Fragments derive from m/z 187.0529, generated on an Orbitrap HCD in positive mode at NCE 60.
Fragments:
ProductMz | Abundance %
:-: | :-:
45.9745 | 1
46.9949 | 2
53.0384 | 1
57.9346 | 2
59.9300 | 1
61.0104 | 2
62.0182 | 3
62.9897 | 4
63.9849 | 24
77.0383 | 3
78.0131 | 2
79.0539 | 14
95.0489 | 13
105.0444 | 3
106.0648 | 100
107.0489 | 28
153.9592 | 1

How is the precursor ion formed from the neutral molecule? [M+H]+
What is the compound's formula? C7H10N2O2S
In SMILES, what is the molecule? NCc1ccc(S(N)(=O)=O)cc1
Substance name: mafenide
